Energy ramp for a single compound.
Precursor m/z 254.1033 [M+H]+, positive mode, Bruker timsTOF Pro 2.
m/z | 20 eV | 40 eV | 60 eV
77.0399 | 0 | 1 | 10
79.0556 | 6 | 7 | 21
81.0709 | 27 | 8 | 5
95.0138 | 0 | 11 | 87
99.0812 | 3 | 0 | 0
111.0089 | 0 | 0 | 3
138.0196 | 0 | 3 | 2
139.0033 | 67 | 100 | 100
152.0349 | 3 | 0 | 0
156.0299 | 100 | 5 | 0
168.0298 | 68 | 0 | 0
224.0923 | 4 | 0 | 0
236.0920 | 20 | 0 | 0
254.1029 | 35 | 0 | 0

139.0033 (C6H3O4+) becomes the base peak at high energy, while 156.0299 (C6H6NO4+) holds that role at low energy.
fragments	236.0920 C12H14NO4+; 168.0298 C7H6NO4+; 156.0299 C6H6NO4+; 139.0033 C6H3O4+; 95.0138 C5H3O2+; 81.0709 C6H9+; 79.0556 C6H7+
formula	C12H15NO5
smiles	O=C(O)c1ccc(C(=O)NCCC2CCCO2)o1
